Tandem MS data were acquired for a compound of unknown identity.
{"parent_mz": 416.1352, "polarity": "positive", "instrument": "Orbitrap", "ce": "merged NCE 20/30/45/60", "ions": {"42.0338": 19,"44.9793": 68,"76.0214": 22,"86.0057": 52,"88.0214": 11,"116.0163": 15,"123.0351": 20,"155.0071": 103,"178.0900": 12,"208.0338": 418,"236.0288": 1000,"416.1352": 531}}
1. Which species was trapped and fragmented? [M+H]+
2. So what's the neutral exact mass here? 415.1278
3. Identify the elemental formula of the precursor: C20H20F2N5OS+
4. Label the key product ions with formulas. 236.0288 C10H7FN3OS+; 208.0338 C9H7FN3S+
5. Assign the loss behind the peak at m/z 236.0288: C10H13FN2
6. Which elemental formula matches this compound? C20H19F2N5OS
7. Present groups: amide, aniline nitrogen, benzene ring, pyridine, piperazine, thiazole, aryl fluoride
8. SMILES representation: Cc1nc(Nc2ccc(F)cn2)sc1C(=O)N1CCN(c2ccc(F)cc2)CC1
9. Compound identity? 5-FLUORO-N-{5-[4-(4-FLUOROPHENYL)PIPERAZINE-1-CARBONYL]-4-METHYL-1,3-THIAZOL-2-YL}PYRIDIN-2-AMINE
